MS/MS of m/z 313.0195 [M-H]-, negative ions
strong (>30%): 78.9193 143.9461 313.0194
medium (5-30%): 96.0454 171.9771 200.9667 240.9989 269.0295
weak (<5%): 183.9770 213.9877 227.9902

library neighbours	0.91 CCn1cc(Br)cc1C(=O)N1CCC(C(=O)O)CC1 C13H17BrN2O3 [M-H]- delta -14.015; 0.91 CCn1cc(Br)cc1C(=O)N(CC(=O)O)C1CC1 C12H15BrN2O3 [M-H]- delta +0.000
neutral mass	314.0266
formula	C12H15BrN2O3
diagnostic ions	78.9193 = bromide
groups	carboxylic acid, amide, aryl bromide
smiles	C=CCN(CC(=O)O)C(=O)c1cc(Br)cn1CC
name	2-[1-(4-bromo-1-ethyl-1H-pyrrol-2-yl)-N-(prop-2-en-1-yl)formamido]acetic acid
instrument	Bruker timsTOF Pro 2
collision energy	stepped 20/40/60 eV
ccs	164.3
